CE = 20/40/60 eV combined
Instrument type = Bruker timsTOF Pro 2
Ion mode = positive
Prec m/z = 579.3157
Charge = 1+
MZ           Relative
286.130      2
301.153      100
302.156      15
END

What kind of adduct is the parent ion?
[2M+Na]+
Formula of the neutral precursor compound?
C15H22N2O3
Parent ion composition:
C30H44N4NaO6+
